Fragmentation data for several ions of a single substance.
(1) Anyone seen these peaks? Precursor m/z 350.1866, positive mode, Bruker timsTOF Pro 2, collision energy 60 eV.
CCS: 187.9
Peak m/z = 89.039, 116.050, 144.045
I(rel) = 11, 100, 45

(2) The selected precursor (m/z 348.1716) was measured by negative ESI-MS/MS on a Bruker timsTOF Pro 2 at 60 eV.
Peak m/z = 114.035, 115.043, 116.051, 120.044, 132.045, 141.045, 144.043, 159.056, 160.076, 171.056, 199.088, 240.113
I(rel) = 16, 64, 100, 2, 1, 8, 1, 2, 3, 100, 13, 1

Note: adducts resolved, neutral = 349.1793 from 350.1866 as [M+H]+; 349.1789 from 348.1716 as [M-H]-.
Formula	C21H23N3O2
Fragments	from the [M+H]+ precursor, 144.045 C9H6NO+; 116.050 C8H6N+; 89.039 C7H5+
Smiles	c1cc2ccc(C(=O)NCC3CCN(c4cccc(OC)c4)C3)cc2[nH]1
